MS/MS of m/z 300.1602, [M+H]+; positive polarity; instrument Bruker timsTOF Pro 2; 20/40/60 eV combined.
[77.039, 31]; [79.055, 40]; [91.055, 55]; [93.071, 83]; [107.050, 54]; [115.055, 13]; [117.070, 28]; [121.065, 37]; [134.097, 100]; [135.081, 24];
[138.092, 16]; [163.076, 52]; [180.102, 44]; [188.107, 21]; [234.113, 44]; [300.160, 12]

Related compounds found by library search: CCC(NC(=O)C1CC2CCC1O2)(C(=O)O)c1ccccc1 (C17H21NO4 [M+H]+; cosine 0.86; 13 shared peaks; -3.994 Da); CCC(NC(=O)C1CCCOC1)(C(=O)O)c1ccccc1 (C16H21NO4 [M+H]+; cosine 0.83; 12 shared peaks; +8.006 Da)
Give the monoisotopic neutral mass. 299.1521
Neutral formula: C18H21NO3
Label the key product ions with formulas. 234.113 C13H16NO3+; 180.102 C10H14NO2+; 163.076 C10H11O2+; 134.097 C9H12N+; 107.050 C7H7O+; 93.071 C7H9+; 91.055 C7H7+; 79.055 C6H7+
rdbe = 9
Substructures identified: carboxylic acid; amide; benzene ring
Molecular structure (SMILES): CCC(NC(=O)C1CC2C=CC1C2)(C(=O)O)c1ccccc1
